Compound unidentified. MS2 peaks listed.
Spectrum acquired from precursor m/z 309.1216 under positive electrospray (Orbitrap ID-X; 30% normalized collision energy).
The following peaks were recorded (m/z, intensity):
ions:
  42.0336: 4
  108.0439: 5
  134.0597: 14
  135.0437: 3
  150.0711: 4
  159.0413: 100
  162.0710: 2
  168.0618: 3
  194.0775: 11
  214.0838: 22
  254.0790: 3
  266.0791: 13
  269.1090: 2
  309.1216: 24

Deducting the [M+H]+ adduct from the precursor gives 309.1216 - 1.0073 = 308.1143 Da.
Filtering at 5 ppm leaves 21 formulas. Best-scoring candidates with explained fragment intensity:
C11H13FN8O2 -0.7 ppm, 89%
C13H16F4N2O2 -1.5 ppm, 90%
C16H15F3N2O +2.2 ppm, 97%
The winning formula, C16H15F3N2O, shows a +2.2 ppm deviation and RDBE 9.
The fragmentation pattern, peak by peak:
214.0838 C11H11F3N+, loss of C5H5NO
194.0775 C11H10F2N+, loss of C5H6FNO
159.0413 C8H6F3+, loss of C8H10N2O
150.0711 C9H9FN+, loss of C7H7F2NO
134.0597 C8H8NO+, loss of C8H8F3N
108.0439 C6H6NO+, loss of C10H10F3N
42.0336 C2H4N+, loss of C14H12F3NO
Annotated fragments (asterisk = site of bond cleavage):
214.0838 *C1CN(Cc2ccccc2C(F)(F)F)C1
159.0413 *Cc1ccccc1C(F)(F)F
134.0597 *CC(C*)Oc1ccncc1
108.0439 *C(*)Oc1ccncc1
Match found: C16H15F3N2O / FC(F)(F)c1ccccc1CN1CC(Oc2ccncc2)C1
